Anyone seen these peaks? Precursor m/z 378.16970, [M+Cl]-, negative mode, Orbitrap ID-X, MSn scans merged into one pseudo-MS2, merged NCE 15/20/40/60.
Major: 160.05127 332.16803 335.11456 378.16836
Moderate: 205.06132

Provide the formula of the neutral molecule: C18H25N5O2
Determine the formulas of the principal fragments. 160.05127 C8H6N3O-
Unsaturation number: 9
Candidate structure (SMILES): Cc1nc(-c2cccc(NC(=O)NCCC3CCN(C)CC3)c2)no1
